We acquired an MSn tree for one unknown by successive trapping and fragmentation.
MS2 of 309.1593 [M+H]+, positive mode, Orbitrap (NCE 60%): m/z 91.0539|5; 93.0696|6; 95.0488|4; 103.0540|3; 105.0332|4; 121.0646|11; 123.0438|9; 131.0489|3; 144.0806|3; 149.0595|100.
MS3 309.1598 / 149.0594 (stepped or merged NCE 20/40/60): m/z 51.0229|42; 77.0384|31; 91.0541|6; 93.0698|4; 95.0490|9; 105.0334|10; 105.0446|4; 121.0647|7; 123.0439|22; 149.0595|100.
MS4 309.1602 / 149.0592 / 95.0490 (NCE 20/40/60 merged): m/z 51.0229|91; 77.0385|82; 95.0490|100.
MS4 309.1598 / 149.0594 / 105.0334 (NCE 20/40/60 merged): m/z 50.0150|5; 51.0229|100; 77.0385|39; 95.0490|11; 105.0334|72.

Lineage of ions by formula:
C19H21N2O2+, minus C10H12N2 gives C9H9O2+, minus C3H2O gives C6H7O+
C19H21N2O2+, minus C10H12N2 gives C9H9O2+, minus C2H4O gives C7H5O+
Formula	C19H20N2O2
Smiles	c1ccc2c(CCNCc3ccc4c(c3)OCCO4)c[nH]c2c1
